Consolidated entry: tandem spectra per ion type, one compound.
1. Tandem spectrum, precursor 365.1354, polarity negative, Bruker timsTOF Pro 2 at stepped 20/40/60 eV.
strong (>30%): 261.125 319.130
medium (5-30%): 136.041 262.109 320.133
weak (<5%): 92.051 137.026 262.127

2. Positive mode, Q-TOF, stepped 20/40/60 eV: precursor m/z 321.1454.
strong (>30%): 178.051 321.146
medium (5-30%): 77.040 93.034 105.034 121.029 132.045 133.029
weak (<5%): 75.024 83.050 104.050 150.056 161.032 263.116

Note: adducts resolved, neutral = 320.1372 from 365.1354 as [M+HCOO]-; 320.1381 from 321.1454 as [M+H]+.
FORMULA	C16H20N2O5
FRAGMENTS	from the [M+HCOO]- precursor, 319.130 C16H19N2O5-, 262.109 C14H16NO4-, 261.125 C14H17N2O3-, 136.041 C7H6NO2-
SMILES	NC(=O)COc1cccc(C(=O)N2CCOCC23CCOC3)c1
